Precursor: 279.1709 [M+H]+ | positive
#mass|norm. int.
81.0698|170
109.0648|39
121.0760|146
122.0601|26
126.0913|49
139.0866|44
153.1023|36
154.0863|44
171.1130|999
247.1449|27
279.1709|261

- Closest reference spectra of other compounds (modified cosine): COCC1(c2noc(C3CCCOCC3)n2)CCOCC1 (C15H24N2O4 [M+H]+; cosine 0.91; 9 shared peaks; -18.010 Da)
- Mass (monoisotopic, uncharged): 278.1630
- Based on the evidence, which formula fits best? C15H22N2O3
- Suggested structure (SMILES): COCC1(c2noc(C3CC3C3CC3)n2)CCOCC1
- Instrument: Orbitrap ID-X
- Which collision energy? NCE 15%
